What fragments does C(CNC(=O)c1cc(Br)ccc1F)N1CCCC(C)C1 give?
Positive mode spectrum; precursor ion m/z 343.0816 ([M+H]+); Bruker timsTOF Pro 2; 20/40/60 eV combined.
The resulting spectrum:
strong (>30%): 200.935 243.977 343.082
medium (5-30%): 100.112 126.128 172.940
weak (<5%): 94.022
Ion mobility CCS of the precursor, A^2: 172.5
